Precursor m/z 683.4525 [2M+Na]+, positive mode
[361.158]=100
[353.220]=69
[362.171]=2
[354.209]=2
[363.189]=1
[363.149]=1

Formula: C20H30N2O2
Instrument: Bruker timsTOF Pro 2
Collision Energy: 20 eV
Ccs: 267.3
